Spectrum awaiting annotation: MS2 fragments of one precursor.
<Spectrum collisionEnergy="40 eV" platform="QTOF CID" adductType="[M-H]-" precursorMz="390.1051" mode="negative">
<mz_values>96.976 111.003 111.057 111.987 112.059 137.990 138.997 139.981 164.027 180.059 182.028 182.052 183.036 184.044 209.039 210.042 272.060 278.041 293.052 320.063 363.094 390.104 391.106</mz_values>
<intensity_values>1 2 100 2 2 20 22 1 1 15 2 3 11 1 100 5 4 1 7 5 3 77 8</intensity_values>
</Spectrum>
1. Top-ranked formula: C19H22ClN3O2S
2. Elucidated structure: s1cc(CC(=O)N2CC(C)(C)c3c(Cl)cccc32)nc1NC(=O)C(C)C
3. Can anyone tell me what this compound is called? N-{4-[2-(4-chloro-3,3-dimethyl-2,3-dihydro-1H-indol-1-yl)-2-oxoethyl]-1,3-thiazol-2-yl}-2-methylpropanamide
